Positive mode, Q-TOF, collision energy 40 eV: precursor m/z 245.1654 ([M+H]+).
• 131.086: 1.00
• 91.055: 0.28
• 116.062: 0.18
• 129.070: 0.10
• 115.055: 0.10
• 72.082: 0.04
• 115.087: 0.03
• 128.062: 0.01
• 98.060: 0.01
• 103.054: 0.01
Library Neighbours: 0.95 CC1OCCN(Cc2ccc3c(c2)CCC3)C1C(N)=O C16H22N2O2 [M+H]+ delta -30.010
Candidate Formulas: C15H20N2O (+2.3 ppm), C13H25O2P (-4.5 ppm), C14H25ClO (-5.2 ppm); 6 CHNOPSFCl formulas within 10 ppm
Formula: C15H20N2O
Smiles: c1cc(C)c2c(c1)C(NC(=O)N(C)CC=C)CC2
